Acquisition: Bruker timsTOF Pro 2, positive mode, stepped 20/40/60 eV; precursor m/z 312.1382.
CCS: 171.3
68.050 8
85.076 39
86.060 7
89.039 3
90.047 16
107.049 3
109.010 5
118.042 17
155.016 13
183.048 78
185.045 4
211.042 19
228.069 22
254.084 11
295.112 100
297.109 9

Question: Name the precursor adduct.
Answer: [M+NH4]+
Question: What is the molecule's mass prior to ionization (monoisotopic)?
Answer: 294.1038
Question: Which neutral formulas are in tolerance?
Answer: C14H16ClFN4 (-1.3 ppm), C14H18N2O3S (+1.9 ppm), C12H15FN6S (-6.5 ppm); 37 CHNOPSFCl formulas within 10 ppm
Question: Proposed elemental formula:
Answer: C14H18N2O3S
Question: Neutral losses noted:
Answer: H3N (ammonia from the adduct) to 295.112
Question: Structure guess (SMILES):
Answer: CCS(=O)(=O)c1cccc(CC(=O)NC(C)CC#N)c1
Question: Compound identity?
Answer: N-(1-cyanopropan-2-yl)-2-[3-(ethanesulfonyl)phenyl]acetamide
